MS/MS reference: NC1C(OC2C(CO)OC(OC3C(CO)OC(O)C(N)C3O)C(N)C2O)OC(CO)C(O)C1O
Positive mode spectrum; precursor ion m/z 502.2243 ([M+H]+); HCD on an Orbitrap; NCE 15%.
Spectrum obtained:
**strong [>30%]** 45.0334, 89.0595, 102.0673, 133.0858, 162.0761, 177.1123, 323.1459
